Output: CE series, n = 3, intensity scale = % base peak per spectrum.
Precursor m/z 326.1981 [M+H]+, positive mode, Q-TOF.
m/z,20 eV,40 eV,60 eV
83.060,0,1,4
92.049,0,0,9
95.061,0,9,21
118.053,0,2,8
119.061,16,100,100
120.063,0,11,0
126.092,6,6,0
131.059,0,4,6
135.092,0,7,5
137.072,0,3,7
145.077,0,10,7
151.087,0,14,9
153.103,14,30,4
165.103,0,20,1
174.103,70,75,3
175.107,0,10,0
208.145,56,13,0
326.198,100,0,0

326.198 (C18H24N5O+) rules the low-energy spectrum, and 119.061 (C7H7N2+) rules the high-energy one.
FRAGMENTS	208.145 C11H18N3O+; 174.103 C10H12N3+; 165.103 C9H13N2O+; 153.103 C8H13N2O+; 151.087 C8H11N2O+; 119.061 C7H7N2+; 95.061 C5H7N2+
FORMULA	C18H23N5O
SMILES	Cn1nccc1C1OCCC1CNCCn1cnc2ccccc21
NAME	[2-(1H-1,3-benzodiazol-1-yl)ethyl]({[(2R,3S)-2-(1-methyl-1H-pyrazol-5-yl)oxolan-3-yl]methyl})amine
